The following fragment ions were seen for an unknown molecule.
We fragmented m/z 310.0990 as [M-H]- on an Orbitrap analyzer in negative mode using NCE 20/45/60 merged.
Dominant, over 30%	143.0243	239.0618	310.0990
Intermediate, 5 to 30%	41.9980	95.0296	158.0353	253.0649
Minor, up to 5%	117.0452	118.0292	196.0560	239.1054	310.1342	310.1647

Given [M-H]-, one obtains M = 310.0990 + 1.0073 = 311.1063 Da.
5 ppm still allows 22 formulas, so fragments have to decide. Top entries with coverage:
C12H15ClFN7 +0.4 ppm, 93%
C17H14FN3O2 -2.3 ppm, 100%
C10H11F2N9O +2.6 ppm, 96%
C8H16F2N7O2P -2.7 ppm, 76%
Fragment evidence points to C17H14FN3O2; deviation -2.3 ppm, 12 rings plus double bonds.
Here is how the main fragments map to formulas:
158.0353 C8H4N3O-, loss of C9H9FO
143.0243 C8H3N2O-, loss of C9H10FNO
117.0452 C7H5N2-, loss of C10H8FNO2
95.0296 C6H4F-, loss of C11H9N3O2
41.9980 CNO-, loss of C16H13FN2O; cyanate
Bond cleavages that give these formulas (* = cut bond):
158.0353 *Nc1ccc(-c2nnc(*)o2)cc1
143.0243 *c1ccc(-c2nnc(*)o2)cc1
95.0296 *c1ccc(F)cc1
ID: CCc1nnc(-c2ccc(NC(=O)c3ccc(F)cc3)cc2)o1  FORMULA: C17H14FN3O2
